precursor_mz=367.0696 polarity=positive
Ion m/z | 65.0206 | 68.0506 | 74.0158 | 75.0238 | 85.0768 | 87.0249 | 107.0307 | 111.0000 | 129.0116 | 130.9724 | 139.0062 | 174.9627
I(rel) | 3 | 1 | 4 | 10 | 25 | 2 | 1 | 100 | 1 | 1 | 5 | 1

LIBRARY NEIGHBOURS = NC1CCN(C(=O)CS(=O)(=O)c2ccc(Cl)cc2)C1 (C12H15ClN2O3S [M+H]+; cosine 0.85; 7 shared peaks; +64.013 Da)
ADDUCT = [M+H]+
CANDIDATE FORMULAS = C15H15FN4O2S2 (+0.8 ppm), C14H17ClF2N2O3S (+1.8 ppm), C9H17F3N4O4S2 (-5.5 ppm), C10H13F2N6O5P (-8.2 ppm); 166 CHNOPSFCl formulas within 10 ppm
FORMULA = C14H17ClF2N2O3S
FRAGMENTS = 85.0768 C4H9N2+; 75.0238 C3H4FO+; 74.0158 C3H3FO+
SMILES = N1(C(=O)CC(C)(F)F)CCN(S(=O)(=O)c2cccc(Cl)c2)CC1
INSTRUMENT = Bruker timsTOF Pro 2
COLLISION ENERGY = 60 eV
CCS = 179.2
